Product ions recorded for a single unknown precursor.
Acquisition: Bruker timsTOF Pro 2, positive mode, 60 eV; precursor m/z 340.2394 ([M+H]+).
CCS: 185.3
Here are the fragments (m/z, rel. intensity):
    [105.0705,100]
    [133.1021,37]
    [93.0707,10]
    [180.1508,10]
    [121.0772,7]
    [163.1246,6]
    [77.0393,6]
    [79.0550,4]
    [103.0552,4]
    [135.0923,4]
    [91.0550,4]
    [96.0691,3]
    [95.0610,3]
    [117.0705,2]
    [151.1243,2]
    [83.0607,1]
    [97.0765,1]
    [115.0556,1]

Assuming [M+H]+, what neutral mass results? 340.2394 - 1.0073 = 339.2321 Da.
Elemental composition C21H29N3O (+3.1 ppm, RDBE 9), picked from 16 formulas within 10 ppm.
Annotated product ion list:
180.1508 C10H18N3+, loss of C11H12O
163.1246 C10H15N2+, loss of C11H15NO
135.0923 C8H11N2+, loss of C13H19NO
133.1021 C10H13+, loss of C11H17N3O
121.0772 C7H9N2+, loss of C14H21NO
93.0707 C7H9+, loss of C14H21N3O
91.0550 C7H7+, loss of C14H23N3O
79.0550 C6H7+, loss of C15H23N3O
77.0393 C6H5+, loss of C15H25N3O; phenyl
Q: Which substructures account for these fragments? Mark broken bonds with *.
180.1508 *N1CCCC(Cc2nccn2C)C1
163.1246 *CCCC(C*)Cc1nccn1C
133.1021 *C(C)(C)c1ccc(C)cc1
93.0707 *c1ccc(C)cc1
Formula C21H29N3O - structure Cc1ccc(C(C)(C)C(=O)N2CCCC(Cc3nccn3C)C2)cc1.
